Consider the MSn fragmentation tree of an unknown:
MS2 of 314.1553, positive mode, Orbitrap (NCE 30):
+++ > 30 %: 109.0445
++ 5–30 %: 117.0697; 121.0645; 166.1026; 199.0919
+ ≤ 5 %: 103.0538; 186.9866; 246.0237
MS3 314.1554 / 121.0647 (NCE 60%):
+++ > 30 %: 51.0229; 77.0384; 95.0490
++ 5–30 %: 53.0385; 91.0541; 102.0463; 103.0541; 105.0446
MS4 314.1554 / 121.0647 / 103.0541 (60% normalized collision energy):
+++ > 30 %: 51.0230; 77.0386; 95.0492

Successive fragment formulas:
C19H21FNO2+, minus C11H12FNO gives C8H9O+, minus H2O gives C8H7+
Question: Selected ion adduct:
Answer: [M+H]+
Question: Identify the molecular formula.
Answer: C19H20FNO2
Question: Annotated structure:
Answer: O=C(C(CO)c1ccccc1)N(Cc1ccccc1F)C1CC1
